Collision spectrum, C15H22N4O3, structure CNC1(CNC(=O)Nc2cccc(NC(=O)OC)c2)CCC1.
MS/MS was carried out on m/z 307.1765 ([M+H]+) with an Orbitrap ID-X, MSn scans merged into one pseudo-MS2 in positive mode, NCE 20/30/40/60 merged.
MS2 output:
HIGH [> 30 %] at m/z 67.054 [C5H7+] 98.096 [C6H12N+] 115.123 [C6H15N2+].
MID [5–30 %] at m/z 42.034 [C2H4N+] 56.049 [C3H6N+] 57.057 [C3H7N+] 70.065 [C4H8N+] 84.081 [C5H10N+] 141.102 [C7H13N2O+] 307.177 [C15H23N4O3+].
LOW [≤ 5 %] at m/z 68.049 [C4H6N+] 276.134 [C14H18N3O3+].
